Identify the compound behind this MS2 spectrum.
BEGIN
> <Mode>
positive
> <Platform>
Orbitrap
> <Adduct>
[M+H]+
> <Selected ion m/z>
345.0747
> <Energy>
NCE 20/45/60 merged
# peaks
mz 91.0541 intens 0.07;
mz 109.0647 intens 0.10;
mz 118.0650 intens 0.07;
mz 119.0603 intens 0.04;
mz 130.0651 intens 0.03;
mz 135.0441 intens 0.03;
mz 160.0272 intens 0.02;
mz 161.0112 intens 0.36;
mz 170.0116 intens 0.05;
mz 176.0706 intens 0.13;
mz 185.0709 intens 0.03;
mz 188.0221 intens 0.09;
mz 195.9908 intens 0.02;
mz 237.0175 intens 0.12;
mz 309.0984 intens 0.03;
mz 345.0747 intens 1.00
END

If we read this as [M+H]+, the neutral should be 345.0747 - 1.0073 = 344.0674 Da.
55 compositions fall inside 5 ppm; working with C16H13ClN4O3 (-0.6 ppm; RDBE 12).
Here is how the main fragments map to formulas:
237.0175 C9H6ClN4O2+, loss of C7H8O
161.0112 C5H6ClN2O2+, loss of C11H8N2O
109.0647 C7H9O+, loss of C9H5ClN4O2
91.0541 C7H7+, loss of C9H7ClN4O3
Structure: COc1cnn(-c2cc(Oc3ccc(C)cc3)ncn2)c(=O)c1Cl (C16H13ClN4O3).
